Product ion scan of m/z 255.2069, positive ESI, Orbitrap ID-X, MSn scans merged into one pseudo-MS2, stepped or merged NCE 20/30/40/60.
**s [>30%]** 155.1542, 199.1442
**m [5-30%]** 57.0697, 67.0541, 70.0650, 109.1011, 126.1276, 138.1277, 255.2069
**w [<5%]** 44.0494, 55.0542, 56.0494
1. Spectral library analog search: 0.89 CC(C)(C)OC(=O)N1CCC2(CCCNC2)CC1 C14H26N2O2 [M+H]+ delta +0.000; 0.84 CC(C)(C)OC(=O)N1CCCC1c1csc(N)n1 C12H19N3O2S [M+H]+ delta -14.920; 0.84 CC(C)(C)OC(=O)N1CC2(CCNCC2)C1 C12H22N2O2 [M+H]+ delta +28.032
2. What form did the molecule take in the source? [M+H]+
3. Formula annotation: C14H26N2O2
4. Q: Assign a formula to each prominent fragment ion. 199.1442 C10H19N2O2+, 155.1542 C9H19N2+, 138.1277 C9H16N+, 126.1276 C8H16N+, 109.1011 C8H13+, 70.0650 C4H8N+, 67.0541 C5H7+, 57.0697 C4H9+
5. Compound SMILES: CC(C)(C)OC(=O)N1CCCC2(CCNCC2)C1
